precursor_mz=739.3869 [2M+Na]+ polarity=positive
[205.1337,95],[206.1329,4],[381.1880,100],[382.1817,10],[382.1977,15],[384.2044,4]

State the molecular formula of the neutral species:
C19H26N4O3
Suggested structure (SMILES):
NC(=O)c1ccc(CNC(=O)N2CCC(N3CCCCC3=O)CC2)cc1
Instrument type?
Bruker timsTOF Pro 2
Energy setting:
60 eV
CCS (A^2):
258.0
